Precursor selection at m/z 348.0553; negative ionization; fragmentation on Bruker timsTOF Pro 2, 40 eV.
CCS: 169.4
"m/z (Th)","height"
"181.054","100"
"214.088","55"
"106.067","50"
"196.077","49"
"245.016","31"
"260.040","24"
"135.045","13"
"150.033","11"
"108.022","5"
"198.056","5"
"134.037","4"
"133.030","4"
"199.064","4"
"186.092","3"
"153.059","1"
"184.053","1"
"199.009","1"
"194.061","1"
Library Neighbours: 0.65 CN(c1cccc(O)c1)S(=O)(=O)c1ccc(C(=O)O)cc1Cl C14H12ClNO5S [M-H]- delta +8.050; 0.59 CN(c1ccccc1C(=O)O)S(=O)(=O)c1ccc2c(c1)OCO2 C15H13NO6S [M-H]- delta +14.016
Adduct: [M-H]-
Formula: C16H15NO6S
Rdbe: 10
Groups: carboxylic acid; aniline nitrogen; sulfonamide; benzene ring
Name: 2-(N-methyl-2,3-dihydro-1,4-benzodioxine-5-sulfonamido)benzoic acid
Smiles: CN(c1ccccc1C(=O)O)S(=O)(=O)c1cccc2c1OCCO2
